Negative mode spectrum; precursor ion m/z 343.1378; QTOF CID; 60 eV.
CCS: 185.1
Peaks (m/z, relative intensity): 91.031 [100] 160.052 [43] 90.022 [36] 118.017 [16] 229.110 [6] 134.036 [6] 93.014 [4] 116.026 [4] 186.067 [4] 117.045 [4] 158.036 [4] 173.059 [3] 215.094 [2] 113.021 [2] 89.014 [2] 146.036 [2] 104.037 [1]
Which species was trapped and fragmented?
[M-H]-
Enter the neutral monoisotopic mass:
344.1449
Parent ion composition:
C18H17F2N4O-
Which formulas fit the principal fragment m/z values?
160.052 C8H6N3O-; 118.017 C6H2N2O-; 90.022 C5H2N2-
The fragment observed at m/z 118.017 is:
C6H2N2O-
Product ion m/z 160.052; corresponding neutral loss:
C10H11F2N
Which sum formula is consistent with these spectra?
C18H18F2N4O
What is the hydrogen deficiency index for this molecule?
11
Which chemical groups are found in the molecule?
amide; tertiary amine; nitrile; benzene ring; piperidine; aryl fluoride
Identify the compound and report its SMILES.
C1CCC(NC(=O)c2cc(C#N)c[nH]2)CN1Cc1c(F)cccc1F
